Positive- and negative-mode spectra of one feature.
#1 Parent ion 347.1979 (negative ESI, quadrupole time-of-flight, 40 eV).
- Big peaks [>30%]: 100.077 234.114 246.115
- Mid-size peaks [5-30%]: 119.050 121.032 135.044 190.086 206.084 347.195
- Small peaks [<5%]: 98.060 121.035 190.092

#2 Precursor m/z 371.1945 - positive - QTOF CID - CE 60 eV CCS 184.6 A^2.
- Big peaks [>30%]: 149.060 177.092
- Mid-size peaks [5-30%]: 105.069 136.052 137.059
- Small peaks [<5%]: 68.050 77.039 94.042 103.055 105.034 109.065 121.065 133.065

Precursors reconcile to 348.2052 from 347.1979 as [M-H]-; 348.2053 from 371.1945 as [M+Na]+.
Neutral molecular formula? C19H28N2O4. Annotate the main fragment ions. from the [M-H]- precursor, 234.114 C13H16NO3-, 190.086 C11H12NO2-, 135.044 C8H7O2-, 119.050 C8H7O-, 100.077 C5H10NO-. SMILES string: CC(C)(C)C(=O)NCCC(=O)NC(C)(C)c1ccc2c(c1)OCCO2.
